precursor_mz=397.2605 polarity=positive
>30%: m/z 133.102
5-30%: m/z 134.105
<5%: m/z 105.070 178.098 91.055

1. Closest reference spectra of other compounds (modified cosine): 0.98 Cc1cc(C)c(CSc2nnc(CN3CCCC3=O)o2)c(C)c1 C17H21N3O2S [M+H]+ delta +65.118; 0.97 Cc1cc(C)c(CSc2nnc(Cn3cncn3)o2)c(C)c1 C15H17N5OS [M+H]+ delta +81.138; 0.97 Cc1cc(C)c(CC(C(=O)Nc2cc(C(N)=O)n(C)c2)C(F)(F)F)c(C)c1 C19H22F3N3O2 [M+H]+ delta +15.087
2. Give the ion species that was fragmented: [M+H]+
3. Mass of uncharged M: 396.2525
4. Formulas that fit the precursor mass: C17H38Cl2N6 (-0.7 ppm), C15H34ClFN8O (+1.0 ppm), C23H32N4O2 (+1.8 ppm), C16H29FN10O (+5.7 ppm), C21H31F3N4 (+7.9 ppm); 43 CHNOPSFCl formulas within 10 ppm
5. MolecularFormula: C23H32N4O2
6. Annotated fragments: 133.102 C10H13+
7. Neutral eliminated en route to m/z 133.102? C13H20N4O2
8. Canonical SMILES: Cc1cc(C)c(CNCC2CCn3ncc(C(=O)N4CCOCC4)c3C2)c(C)c1
9. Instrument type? Bruker timsTOF Pro 2
10. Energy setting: 40 eV
11. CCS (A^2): 195.9
